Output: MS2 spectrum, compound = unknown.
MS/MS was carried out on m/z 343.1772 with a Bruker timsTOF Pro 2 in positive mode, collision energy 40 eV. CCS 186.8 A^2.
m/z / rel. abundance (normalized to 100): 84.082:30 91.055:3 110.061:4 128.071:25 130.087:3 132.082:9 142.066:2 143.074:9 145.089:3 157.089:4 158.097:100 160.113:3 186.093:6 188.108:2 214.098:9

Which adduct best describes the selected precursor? [M+H]+
Predicted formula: C18H22N4O3
What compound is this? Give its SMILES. Cc1ccc(-n2nnc(CC(=O)N3CCCCC3C(=O)O)c2C)cc1
